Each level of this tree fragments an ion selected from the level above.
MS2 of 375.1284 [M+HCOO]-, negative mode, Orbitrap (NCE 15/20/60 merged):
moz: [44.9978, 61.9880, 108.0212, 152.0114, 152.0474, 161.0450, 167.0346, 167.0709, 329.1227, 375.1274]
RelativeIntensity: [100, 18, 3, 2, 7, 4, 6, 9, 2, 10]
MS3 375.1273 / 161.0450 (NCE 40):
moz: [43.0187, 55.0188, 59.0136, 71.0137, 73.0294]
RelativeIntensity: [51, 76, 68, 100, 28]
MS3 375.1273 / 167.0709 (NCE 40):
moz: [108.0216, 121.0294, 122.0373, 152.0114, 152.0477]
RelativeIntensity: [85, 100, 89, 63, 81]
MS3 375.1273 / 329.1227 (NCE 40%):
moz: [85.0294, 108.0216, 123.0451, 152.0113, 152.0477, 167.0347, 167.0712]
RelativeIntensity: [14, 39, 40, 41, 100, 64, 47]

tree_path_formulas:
C16H23O10-, minus C10H14O5 gives C6H9O5-
C16H23O10-, minus C7H12O7 gives C9H11O3-
C16H23O10-, minus CH2O2 gives C15H21O8-
- Assigned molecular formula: C15H22O8
- NPClassifier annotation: Shikimates and Phenylpropanoids; Phenylethanoids (C6-C2); Phenylethanoids
- Write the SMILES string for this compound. OCCc1ccc(OC2OC(CO)C(O)C(O)C2O)c(OC)c1
- Compound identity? Homovanillyl alcohol 4-O-glucoside
